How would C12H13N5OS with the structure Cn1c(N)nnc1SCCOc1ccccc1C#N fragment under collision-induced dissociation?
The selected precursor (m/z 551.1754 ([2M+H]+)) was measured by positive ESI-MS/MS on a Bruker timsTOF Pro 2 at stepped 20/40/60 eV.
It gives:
276.0911   100%; 131.0372   6%; 146.0598   4%
